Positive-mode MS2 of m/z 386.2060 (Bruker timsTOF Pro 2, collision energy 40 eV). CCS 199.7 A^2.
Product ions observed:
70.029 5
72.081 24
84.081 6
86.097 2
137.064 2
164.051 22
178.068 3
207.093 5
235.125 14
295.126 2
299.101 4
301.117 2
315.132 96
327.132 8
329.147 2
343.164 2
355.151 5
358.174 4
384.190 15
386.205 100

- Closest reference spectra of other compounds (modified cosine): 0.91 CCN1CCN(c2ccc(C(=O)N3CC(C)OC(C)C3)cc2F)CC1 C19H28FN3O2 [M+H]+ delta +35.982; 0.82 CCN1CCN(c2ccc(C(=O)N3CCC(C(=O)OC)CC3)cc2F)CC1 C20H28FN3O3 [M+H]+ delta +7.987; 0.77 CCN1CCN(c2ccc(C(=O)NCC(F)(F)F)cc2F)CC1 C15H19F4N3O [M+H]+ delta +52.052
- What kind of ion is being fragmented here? [M+H]+
- exact_mass_neutral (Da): 385.1977
- Determine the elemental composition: C19H26F3N3O2
- Note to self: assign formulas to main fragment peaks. 327.132 C16H18F3N2O2+, 315.132 C15H18F3N2O2+, 235.125 C13H16FN2O+, 207.093 C11H12FN2O+, 164.051 C9H7FNO+, 84.081 C5H10N+, 72.081 C4H10N+, 70.029 C3H4NO+
- Translate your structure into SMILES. CCN1CCN(c2ccc(C(=O)N3CCOCC3CC(F)F)cc2F)CC1
- Compound: 3-(2,2-difluoroethyl)-4-[4-(4-ethylpiperazin-1-yl)-3-fluorobenzoyl]morpholine
